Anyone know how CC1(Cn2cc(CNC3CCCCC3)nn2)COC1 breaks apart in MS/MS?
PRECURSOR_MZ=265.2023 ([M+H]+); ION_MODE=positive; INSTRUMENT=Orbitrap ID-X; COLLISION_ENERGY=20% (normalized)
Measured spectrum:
43.018 ... 4
68.049 ... 15
85.076 ... 3
108.081 ... 4
136.112 ... 21
138.091 ... 26
154.097 ... 6
155.118 ... 4
183.124 ... 20
207.186 ... 3
237.196 ... 13
265.202 ... 100
